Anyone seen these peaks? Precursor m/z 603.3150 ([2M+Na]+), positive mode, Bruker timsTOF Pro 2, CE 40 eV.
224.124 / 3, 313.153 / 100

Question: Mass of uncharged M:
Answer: 290.1630
Question: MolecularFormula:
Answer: C16H22N2O3
Question: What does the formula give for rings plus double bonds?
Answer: 7
